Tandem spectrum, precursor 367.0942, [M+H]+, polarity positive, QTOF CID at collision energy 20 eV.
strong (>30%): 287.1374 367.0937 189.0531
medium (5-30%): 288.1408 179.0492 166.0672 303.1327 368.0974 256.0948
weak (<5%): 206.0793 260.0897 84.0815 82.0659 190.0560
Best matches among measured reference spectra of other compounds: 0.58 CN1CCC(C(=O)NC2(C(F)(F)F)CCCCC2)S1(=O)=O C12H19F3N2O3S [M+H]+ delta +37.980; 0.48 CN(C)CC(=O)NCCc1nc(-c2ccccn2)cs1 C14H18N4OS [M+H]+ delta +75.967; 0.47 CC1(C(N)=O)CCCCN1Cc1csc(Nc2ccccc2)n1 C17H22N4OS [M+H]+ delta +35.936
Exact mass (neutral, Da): 366.0861
Possible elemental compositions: C15H13F3N6S (-1.4 ppm), C14H17F3N2O4S (+2.2 ppm), C12H16F6N2O2S (+8.9 ppm); 151 CHNOPSFCl formulas within 10 ppm
Best-fit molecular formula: C14H17F3N2O4S
Can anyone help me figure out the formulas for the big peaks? 303.1327 C14H18F3N2O2+; 287.1374 C14H18F3N2O+; 260.0897 C12H13F3NO2+; 256.0948 C13H13F3NO+; 206.0793 C9H11F3NO+; 189.0531 C9H8F3O+
Can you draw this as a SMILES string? CN1CCC(C(=O)NCCc2ccccc2OC(F)(F)F)S1(=O)=O
